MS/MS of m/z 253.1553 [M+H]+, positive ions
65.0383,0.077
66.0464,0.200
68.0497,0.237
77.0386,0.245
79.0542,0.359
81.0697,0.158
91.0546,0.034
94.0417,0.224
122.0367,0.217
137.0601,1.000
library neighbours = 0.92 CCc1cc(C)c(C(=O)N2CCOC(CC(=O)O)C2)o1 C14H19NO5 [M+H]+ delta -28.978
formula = C13H20N2O3
rdbe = 5
smiles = N1CC(NC(=O)c2oc(CC)cc2C)C(OC)C1
name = 5-ethyl-N-(4-methoxypyrrolidin-3-yl)-3-methylfuran-2-carboxamide
instrument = Bruker timsTOF Pro 2
collision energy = 60 eV
ccs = 163.9
